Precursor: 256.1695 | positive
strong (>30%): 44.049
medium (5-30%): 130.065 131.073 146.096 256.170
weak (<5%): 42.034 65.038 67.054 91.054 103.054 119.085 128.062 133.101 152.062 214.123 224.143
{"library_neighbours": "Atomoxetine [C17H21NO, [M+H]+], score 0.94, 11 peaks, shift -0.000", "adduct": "[M+H]+", "formula": "C17H21NO", "fragments": "146.096 C10H12N+; 131.073 C9H9N+; 130.065 C9H8N+", "rdbe": "8", "instrument": "Orbitrap ID-X, MSn scans merged into one pseudo-MS2", "collision_energy": "merged NCE 20/30/40/45/60"}
